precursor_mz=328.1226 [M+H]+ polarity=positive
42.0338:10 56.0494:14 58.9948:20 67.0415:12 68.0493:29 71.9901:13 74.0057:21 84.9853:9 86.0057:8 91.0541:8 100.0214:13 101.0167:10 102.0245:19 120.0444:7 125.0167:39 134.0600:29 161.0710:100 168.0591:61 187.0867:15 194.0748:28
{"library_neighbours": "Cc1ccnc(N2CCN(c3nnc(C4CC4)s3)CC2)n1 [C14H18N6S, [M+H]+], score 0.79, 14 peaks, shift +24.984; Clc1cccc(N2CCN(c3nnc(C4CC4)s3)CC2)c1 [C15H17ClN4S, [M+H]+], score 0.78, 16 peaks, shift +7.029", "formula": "C16H17N5OS", "fragments": "194.0748 C9H12N3S+, 187.0867 C11H11N2O+, 168.0591 C7H10N3S+, 161.0710 C9H9N2O+, 125.0167 C5H5N2S+, 68.0493 C4H6N+, 67.0415 C4H5N+, 56.0494 C3H6N+", "smiles": "c1ccc2oc(N3CCN(c4nnc(C5CC5)s4)CC3)nc2c1", "instrument": "Orbitrap ID-X", "collision_energy": "NCE 60%"}
